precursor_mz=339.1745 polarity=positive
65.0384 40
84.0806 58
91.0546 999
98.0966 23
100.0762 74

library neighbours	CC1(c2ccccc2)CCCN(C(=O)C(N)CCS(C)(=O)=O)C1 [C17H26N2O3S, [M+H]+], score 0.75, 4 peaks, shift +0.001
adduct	[M+H]+
formula	C17H26N2O3S
rdbe	6
smiles	O=S(=O)(Cc1ccccc1)N1CCCCC1CN1CCOCC1
name	4-[(1-phenylmethanesulfonylpiperidin-2-yl)methyl]morpholine
instrument	Bruker timsTOF Pro 2
collision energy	60 eV
ccs	172.5
